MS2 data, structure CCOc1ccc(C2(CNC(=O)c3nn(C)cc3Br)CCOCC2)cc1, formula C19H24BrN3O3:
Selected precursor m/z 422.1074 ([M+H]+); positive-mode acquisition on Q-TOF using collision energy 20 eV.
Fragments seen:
'97.0656' '4'
'145.0656' '3'
'173.0966' '15'
'175.1120' '5'
'186.9506' '21'
'201.1279' '19'
'203.9770' '100'
'219.1384' '17'
'270.0244' '5'
'300.0344' '20'
'422.1079' '60'
CCS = 191.3
